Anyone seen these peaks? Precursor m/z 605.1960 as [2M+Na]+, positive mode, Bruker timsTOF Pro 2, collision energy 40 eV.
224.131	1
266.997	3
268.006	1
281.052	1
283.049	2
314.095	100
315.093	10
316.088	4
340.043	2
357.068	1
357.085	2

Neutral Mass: 291.1041
Formula: C14H17N3O2S
